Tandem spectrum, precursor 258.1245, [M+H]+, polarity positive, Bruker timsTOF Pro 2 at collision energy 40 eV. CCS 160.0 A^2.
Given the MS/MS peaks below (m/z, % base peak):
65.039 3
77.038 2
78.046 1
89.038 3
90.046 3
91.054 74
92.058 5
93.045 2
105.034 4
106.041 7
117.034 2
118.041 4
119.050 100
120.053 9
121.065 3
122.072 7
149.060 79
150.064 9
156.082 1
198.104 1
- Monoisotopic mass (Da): 257.1164
- Major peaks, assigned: 149.060 C9H9O2+; 122.072 C6H8N3+; 119.050 C8H7O+; 106.041 C5H4N3+; 105.034 C7H5O+; 91.054 C7H7+
- Formula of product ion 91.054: C7H7+
- Product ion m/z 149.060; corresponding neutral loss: C5H7N3
- Class-specific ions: 105.034 = benzoyl, 91.054 = benzyl/tropylium, 77.038 = phenyl
- Candidate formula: C14H15N3O2
- Hydrogen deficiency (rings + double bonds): 9
- Translate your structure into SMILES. COC(=O)c1cccc(CNc2nccc(C)n2)c1
